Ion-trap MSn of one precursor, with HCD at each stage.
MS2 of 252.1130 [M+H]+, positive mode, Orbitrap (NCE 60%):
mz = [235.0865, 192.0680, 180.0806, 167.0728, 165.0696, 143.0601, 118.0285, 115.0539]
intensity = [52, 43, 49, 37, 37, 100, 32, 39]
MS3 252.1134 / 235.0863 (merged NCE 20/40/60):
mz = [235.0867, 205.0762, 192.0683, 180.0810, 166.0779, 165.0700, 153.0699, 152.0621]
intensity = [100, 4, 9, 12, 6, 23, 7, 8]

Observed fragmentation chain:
C15H14N3O+, minus H3N gives C15H11N2O+
{"formula": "C15H13N3O", "smiles": "Cc1ccc(-c2cc(-c3ccco3)nc(N)n2)cc1"}
